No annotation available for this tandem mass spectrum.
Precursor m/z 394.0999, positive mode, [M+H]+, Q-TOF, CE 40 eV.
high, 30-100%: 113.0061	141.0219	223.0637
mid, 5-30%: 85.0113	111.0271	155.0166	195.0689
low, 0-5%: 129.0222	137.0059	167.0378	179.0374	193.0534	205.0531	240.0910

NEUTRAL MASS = 393.0914
PRECURSOR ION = C18H21ClN3O3S+
FRAGMENTS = 223.0637 C11H12ClN2O+; 195.0689 C10H12ClN2+; 155.0166 C7H7O2S+; 141.0219 C6H6ClN2+; 85.0113 C4H5S+
FORMULA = C18H20ClN3O3S
RDBE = 10
GROUPS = carboxylic acid, amide, aniline nitrogen, pyridine, piperidine, thiophene, aryl chloride
SMILES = O=C(O)CC(NC(=O)C1CCN(c2ccc(Cl)cn2)CC1)c1cccs1
